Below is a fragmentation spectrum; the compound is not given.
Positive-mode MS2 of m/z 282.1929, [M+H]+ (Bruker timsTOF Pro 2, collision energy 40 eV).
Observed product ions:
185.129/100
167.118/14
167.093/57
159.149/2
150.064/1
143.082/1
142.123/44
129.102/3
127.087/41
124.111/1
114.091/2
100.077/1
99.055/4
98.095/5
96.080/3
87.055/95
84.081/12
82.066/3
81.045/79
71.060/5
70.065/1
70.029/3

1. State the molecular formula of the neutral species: C13H23N5O2
2. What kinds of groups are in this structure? tertiary amine; urea; morpholine; pyrazole
3. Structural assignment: CC1CN(CCNC(=O)NCc2cc[nH]n2)CC(C)O1
